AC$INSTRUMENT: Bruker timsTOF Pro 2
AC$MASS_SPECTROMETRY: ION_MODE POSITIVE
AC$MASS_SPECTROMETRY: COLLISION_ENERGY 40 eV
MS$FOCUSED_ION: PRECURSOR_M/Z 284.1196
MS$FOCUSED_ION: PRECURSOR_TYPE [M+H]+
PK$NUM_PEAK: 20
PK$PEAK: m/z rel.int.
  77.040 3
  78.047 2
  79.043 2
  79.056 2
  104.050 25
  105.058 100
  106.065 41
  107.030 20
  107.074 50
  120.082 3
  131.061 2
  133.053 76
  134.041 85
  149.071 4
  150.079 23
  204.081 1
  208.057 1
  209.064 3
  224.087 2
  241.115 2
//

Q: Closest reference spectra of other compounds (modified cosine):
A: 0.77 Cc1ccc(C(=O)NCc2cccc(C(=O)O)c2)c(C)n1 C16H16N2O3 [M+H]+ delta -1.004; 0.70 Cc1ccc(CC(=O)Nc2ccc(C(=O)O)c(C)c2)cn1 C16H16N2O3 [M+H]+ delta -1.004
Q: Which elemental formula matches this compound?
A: C16H14FN3O
Q: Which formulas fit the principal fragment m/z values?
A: 150.079 C8H10N2O+; 134.041 C8H5FN+; 133.053 C8H7NO+; 107.030 C7H4F+; 106.065 C7H8N+
Q: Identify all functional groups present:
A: amide, aniline nitrogen, nitrile, benzene ring, aryl fluoride
Q: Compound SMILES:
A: N#Cc1ccc(F)c(CNc2cccc(C(N)=O)c2C)c1
